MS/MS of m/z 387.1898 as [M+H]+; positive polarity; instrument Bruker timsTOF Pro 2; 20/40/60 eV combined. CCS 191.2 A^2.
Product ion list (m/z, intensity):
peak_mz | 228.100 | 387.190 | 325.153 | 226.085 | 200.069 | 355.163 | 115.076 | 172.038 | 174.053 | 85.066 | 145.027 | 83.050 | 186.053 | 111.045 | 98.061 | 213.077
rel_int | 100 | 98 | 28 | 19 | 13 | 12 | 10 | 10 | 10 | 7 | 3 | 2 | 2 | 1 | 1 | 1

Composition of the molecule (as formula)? C19H25F3N2O3
Can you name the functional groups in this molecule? amide, methoxy, aniline nitrogen, benzene ring, piperidine, trifluoromethyl
Compound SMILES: COC1(C(=O)NC2CCN(c3cccc(C(F)(F)F)c3)CC2)CCOCC1
